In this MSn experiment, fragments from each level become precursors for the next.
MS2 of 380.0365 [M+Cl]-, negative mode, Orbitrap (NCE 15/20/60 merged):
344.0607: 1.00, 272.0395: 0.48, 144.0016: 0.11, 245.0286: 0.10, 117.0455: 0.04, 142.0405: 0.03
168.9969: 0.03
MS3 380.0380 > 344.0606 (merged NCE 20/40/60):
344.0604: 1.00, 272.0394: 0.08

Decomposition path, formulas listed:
C17H13Cl2FN3O2- -(ClH)-> C17H12ClFN3O2-
- Chemical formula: C17H13ClFN3O2
- Connectivity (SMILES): CCOC(=O)c1nc(Nc2ccc(F)c(Cl)c2)c2ccccc2n1
